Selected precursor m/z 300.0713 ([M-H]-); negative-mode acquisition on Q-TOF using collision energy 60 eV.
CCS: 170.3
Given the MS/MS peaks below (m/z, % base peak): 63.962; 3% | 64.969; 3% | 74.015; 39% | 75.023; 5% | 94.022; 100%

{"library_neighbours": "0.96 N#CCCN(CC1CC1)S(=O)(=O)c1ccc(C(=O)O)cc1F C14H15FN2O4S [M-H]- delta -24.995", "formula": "C13H16FNO4S", "fragments": "94.022 C6H3F-, 75.023 C6H3-, 74.015 C6H2-, 64.969 HO2S-", "smiles": "c1cc(S(=O)(=O)N(C)C(C)C2CC2)c(F)cc1C(=O)O"}
